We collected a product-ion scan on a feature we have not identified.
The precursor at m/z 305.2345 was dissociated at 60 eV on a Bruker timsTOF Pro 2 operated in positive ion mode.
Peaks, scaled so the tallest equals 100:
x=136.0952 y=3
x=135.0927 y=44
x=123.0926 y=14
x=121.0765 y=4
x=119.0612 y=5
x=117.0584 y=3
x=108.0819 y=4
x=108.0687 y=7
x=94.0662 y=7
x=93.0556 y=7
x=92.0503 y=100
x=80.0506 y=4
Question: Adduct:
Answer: [M+H]+
Question: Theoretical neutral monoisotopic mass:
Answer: 304.2263
Question: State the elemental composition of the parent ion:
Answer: C17H29N4O+
Question: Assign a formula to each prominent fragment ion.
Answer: 135.0927 C8H11N2+; 123.0926 C7H11N2+; 92.0503 C6H6N+
Question: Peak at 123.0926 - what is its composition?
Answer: C7H11N2+
Question: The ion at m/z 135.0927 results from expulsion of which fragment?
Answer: C9H18N2O
Question: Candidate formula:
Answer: C17H28N4O
Question: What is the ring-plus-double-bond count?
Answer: 6
Question: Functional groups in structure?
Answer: aniline nitrogen, urea, pyridine
Question: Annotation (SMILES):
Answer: CC(C)N(CC1CCC1)C(=O)NCc1cccnc1N(C)C
